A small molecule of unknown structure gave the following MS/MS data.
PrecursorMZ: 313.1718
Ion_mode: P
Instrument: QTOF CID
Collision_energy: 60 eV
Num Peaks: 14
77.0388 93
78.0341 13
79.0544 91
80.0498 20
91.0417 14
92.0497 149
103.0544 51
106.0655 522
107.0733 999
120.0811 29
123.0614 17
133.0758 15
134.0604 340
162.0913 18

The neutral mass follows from [M+H]+ as 313.1718 - 1.0073 = 312.1645 Da.
Of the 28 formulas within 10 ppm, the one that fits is C19H21FN2O (+2.3 ppm, RDBE 10).
My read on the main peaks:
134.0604 C8H8NO+, loss of C11H14FN
107.0733 C7H9N+, loss of C12H13FNO
106.0655 C7H8N+, loss of C12H14FNO
92.0497 C6H6N+, loss of C13H16FNO
77.0388 C6H5+, loss of C13H17FN2O; phenyl
Rough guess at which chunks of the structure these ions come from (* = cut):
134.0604 *C(=O)Cc1ccc(C)nc1
107.0733 *Cc1ccc(C)nc1
106.0655 *Cc1ccc(C)nc1
92.0497 *c1ccc(C)nc1
Compound: N-cyclopropyl-N-[1-(2-fluorophenyl)ethyl]-2-(6-methylpyridin-3-yl)acetamide. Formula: C19H21FN2O. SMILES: Cc1ccc(CC(=O)N(C2CC2)C(C)c2ccccc2F)cn1.
Mirror-image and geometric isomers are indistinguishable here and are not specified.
